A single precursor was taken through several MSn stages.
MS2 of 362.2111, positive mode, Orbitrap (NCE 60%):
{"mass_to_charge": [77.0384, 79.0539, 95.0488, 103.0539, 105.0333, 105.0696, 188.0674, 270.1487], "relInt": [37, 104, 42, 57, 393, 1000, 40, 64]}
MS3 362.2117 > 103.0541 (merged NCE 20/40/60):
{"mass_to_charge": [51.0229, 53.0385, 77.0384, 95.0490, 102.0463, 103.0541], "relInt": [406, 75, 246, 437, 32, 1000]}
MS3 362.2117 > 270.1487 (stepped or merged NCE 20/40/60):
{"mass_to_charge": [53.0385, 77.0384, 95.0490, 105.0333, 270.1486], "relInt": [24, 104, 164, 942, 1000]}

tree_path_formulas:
C24H28NO2+ -(C16H21NO2)-> C8H7+
C24H28NO2+ -(C7H8)-> C17H20NO2+
- What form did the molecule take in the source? [M+H]+
- Elemental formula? C24H27NO2
- Proposed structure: c1cccc(C(=O)OC2C3CCC2C2CN(CCc4ccccc4)CC23)c1
